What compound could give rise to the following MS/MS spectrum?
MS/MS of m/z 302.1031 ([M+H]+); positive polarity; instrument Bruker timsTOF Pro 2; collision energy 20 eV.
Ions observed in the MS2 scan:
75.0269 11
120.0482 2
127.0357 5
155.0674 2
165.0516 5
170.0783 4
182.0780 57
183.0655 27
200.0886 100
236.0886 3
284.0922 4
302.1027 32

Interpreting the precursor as [M+H]+ gives M = 302.1031 - 1.0073, i.e. 301.0958 Da.
Accurate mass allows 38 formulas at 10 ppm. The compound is C14H17F2NO2S (+3.4 ppm, 6 rings plus double bonds).
Interpreting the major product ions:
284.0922 C14H16F2NOS+, loss of water (H2O)
200.0886 C10H12F2NO+, loss of C4H6OS
182.0780 C10H10F2N+, loss of C4H8O2S
170.0783 C9H10F2N+, loss of C5H8O2S
165.0516 C10H7F2+, loss of C4H11NO2S
127.0357 C7H5F2+, loss of C7H13NO2S
75.0269 C3H7S+, loss of C11H11F2NO2
Pretty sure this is CSC(C)C(=O)NC1CCOC1c1ccc(F)c(F)c1 - formula checks out as C14H17F2NO2S.
